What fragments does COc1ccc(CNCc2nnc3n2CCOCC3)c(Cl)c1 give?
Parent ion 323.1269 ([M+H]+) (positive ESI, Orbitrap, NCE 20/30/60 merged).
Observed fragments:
# above 30% of base peak
155.0258 [C8H8ClO+]
# 5-30%
91.0540 [C7H7+], 96.0554 [C4H6N3+], 140.0818 [C6H10N3O+], 323.1271 [C15H20ClN4O2+]
# below 5%
125.0151 [C7H6Cl+]
